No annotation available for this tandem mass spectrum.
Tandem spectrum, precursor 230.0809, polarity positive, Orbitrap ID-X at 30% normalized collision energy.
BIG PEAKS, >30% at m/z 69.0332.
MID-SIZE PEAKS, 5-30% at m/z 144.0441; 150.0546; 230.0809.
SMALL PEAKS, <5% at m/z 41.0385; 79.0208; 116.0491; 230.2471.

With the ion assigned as [M+H]+, the free molecule has mass 230.0809 - 1.0073 = 229.0736.
Candidates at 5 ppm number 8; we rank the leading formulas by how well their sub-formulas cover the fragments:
C13H11NO3 -1.2 ppm, 98%
C7H12N5O2P +3.3 ppm, 95%
C6H11N7OS -4.2 ppm, 78%
C8H12ClN5O +2.6 ppm, 75%
C8H11F4NO2 +4.5 ppm, 75%
Fragment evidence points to C13H11NO3; deviation -1.2 ppm, 9 rings plus double bonds.
What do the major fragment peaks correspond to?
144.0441 C9H6NO+, loss of C4H6O2
116.0491 C8H6N+, loss of C5H6O3
41.0385 C3H5+, loss of C10H7NO3
Substructure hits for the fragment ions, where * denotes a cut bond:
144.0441 *c1onc(-c2ccccc2)c1*
Identified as O=C(O)c1c(-c2ccccc2)noc1C1CC1 (molecular formula C13H11NO3).
A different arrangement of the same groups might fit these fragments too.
